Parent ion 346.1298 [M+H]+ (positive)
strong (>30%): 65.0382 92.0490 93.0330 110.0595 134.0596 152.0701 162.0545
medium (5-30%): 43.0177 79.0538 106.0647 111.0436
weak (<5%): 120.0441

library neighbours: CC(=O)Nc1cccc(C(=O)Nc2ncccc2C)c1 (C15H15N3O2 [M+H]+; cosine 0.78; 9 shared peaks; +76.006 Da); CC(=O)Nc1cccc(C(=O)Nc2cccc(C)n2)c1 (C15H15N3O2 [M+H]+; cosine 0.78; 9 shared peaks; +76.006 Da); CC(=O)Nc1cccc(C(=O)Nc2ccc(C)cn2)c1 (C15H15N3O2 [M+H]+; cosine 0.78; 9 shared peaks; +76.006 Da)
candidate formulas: C19H15N5O2 (-0.1 ppm), C11H16F5N5O2 (+0.3 ppm), C15H20FNO7 (+0.4 ppm), C14H16ClN9 (+2.3 ppm), C18H19NO6 (+3.7 ppm); 33 CHNOPSFCl formulas within 5 ppm
formula: C19H15N5O2
groups: amide, benzene ring, pyrazole
smiles: CC(=O)Nc1cccc(-c2nc(-c3cccc(-c4ccn[nH]4)c3)no2)c1
name: N-(3-{3-[3-(1H-PYRAZOL-5-YL)PHENYL]-1,2,4-OXADIAZOL-5-YL}PHENYL)ACETAMIDE
instrument: Orbitrap ID-X
collision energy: NCE 60%
